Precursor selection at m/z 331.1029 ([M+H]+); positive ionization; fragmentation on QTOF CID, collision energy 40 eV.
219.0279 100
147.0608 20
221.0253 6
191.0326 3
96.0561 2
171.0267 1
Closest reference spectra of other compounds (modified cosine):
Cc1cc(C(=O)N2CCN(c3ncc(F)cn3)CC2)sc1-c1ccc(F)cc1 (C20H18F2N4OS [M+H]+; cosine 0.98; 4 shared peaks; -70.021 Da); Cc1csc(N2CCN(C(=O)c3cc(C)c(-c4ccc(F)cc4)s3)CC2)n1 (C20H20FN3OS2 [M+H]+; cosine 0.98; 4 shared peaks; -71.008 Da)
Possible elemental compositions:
C16H15FN4OS (+1.7 ppm), C9H20Cl2N6O3 (-5.4 ppm), C20H17ClF2 (-9.3 ppm); 75 CHNOPSFCl formulas within 10 ppm
Give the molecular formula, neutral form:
C16H15FN4OS
Proposed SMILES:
Cc1sc(C(=O)NCc2ncnn2C)cc1-c1ccc(F)cc1
Which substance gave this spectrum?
4-(4-fluorophenyl)-5-methyl-N-[(1-methyl-1H-1,2,4-triazol-5-yl)methyl]thiophene-2-carboxamide
